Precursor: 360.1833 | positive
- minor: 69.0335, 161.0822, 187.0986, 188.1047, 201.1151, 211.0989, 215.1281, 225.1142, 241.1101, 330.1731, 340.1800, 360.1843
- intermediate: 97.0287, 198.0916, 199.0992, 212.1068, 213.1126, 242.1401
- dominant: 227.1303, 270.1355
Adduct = [M+H]+
Formula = C18H22FN5O2
Fragments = 242.1401 C13H16N5+; 213.1126 C12H13N4+; 97.0287 C5H5O2+
Rdbe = 10
Groups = amide; piperidine; pyrazole; pyrimidine
Name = 2-[1-(3-fluorooxolane-3-carbonyl)piperidin-4-yl]-4-(1-methyl-1H-pyrazol-4-yl)pyrimidine
Smiles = Cn1cc(-c2ccnc(C3CCN(C(=O)C4(F)CCOC4)CC3)n2)cn1
Instrument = Bruker timsTOF Pro 2
Collision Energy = 40 eV
Ccs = 183.8
